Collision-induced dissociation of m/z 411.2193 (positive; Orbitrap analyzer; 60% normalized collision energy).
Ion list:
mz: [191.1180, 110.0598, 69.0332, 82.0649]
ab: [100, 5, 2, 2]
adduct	[M+H]+
formula	C23H27FN4O2
precursor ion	C23H28FN4O2+
fragments	191.1180 C11H15N2O+
smiles	C1CN(CCc2c(C)nc3n(c2=O)CCCC3)CCC1c1noc2cc(F)ccc12
name	risperidone
